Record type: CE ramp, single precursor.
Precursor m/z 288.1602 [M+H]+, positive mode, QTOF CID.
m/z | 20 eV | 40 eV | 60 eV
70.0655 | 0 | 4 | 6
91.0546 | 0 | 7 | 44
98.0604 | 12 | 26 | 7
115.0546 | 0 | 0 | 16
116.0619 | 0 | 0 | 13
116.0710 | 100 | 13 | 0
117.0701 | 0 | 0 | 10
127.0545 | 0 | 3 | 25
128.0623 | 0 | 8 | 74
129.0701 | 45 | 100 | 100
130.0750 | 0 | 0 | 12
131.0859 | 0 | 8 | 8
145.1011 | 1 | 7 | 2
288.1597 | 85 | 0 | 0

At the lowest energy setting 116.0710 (C5H10NO2+) is the base peak; at the highest, 129.0701 (C10H9+) is.
1. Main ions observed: 129.0701 C10H9+; 128.0623 C10H8+; 127.0545 C10H7+; 117.0701 C9H9+; 116.0710 C5H10NO2+; 116.0619 C9H8+; 115.0546 C9H7+; 98.0604 C5H8NO+
2. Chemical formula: C17H21NO3
3. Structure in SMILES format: O=C(O)C1CCN(C(=O)CC2CCc3ccccc3C2)C1
4. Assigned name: 1-[2-(1,2,3,4-tetrahydronaphthalen-2-yl)acetyl]pyrrolidine-3-carboxylic acid
